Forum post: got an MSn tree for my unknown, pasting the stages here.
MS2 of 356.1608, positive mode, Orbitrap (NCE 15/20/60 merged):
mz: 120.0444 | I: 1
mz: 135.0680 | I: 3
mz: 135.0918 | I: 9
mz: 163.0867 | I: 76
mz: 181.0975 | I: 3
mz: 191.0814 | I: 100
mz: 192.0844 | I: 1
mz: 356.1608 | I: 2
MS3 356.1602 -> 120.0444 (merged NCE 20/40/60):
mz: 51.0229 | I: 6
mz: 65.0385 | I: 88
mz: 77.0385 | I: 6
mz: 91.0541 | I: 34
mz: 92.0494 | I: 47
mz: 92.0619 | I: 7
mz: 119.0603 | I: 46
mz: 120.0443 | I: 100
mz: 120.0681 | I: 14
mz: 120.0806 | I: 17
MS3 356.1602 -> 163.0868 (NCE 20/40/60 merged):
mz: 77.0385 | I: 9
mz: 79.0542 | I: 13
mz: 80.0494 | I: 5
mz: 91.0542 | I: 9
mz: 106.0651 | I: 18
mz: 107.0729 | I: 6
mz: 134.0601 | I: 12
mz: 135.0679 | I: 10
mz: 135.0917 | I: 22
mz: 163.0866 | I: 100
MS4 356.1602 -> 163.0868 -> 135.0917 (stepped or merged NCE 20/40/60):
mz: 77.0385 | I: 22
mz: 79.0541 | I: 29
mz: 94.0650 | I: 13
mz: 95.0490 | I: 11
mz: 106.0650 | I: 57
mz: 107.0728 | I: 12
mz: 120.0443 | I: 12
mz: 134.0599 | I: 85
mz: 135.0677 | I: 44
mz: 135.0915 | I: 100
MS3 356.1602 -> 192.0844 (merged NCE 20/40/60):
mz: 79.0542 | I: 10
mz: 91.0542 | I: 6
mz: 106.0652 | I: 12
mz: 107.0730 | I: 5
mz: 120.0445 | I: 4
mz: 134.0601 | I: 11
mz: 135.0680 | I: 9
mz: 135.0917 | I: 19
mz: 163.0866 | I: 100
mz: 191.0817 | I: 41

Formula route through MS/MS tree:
C19H22N3O4+ -(C12H16N2O3)-> C7H6NO+
C19H22N3O4+ -(C10H11NO3)-> C9H11N2O+ -(CO)-> C8H11N2+
1. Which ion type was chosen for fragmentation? [M+H]+
2. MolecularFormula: C19H21N3O4
3. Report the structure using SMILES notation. O=C(Cn1nc2c(cc1=O)CCCC2)NC(Cc1ccccc1)C(=O)O
